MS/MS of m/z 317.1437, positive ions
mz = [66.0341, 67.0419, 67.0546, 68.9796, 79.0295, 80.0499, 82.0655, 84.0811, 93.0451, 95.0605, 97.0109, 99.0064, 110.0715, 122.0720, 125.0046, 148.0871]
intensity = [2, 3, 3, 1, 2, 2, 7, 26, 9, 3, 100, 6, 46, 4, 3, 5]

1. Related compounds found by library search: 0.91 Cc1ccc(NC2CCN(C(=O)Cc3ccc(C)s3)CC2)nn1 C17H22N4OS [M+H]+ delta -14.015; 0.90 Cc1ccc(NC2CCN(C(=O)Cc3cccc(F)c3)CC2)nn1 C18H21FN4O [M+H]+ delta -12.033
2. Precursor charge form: [M+H]+
3. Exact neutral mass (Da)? 316.1358
4. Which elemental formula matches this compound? C16H20N4OS
5. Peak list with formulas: 110.0715 C5H8N3+, 97.0109 C5H5S+, 84.0811 C5H10N+
6. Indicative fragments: 84.0811 = tetrahydropyridinium (piperidine type)
7. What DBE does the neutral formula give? 9
8. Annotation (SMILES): Cc1ccc(NC2CCN(C(=O)Cc3cccs3)CC2)nn1
9. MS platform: Bruker timsTOF Pro 2
10. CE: 60 eV
11. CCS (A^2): 166.8
